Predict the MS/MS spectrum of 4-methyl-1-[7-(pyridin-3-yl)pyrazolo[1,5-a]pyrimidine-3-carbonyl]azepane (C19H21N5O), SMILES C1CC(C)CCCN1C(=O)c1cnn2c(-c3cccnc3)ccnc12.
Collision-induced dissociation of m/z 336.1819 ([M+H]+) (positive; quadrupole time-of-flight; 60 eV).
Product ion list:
223.0619   1.00 = C12H7N4O+, 195.0670   0.51 = C11H7N4+, 141.0457   0.47, 168.0565   0.27, 129.0455   0.20, 116.0503   0.11, 156.0566   0.08, 114.0348   0.08, 104.0504   0.07 = C7H6N+, 167.0487   0.07, 78.0351   0.04 = C5H4N+, 102.0349   0.03, 194.0599   0.03, 103.0302   0.02 = C6H3N2+, 143.0607   0.02, 117.0473   0.02
CCS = 181.3
